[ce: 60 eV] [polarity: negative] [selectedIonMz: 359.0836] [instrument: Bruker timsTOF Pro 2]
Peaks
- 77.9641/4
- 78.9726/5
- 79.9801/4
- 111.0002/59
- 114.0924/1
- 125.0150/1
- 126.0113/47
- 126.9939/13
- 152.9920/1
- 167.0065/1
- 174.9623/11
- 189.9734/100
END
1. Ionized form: [M-H]-
2. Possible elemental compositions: C15H21ClN2O4S (-0.5 ppm), C21H16ClF3 (+4.5 ppm), C17H9FN8O (+7.1 ppm); 126 CHNOPSFCl formulas within 10 ppm
3. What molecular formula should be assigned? C15H21ClN2O4S
4. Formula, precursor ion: C15H20ClN2O4S-
5. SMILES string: OCC1(C(C)NC(=O)C(C)NS(=O)(=O)c2ccc(Cl)cc2)CC1
6. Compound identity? (2S)-2-(4-chlorobenzenesulfonamido)-N-{1-[1-(hydroxymethyl)cyclopropyl]ethyl}propanamide
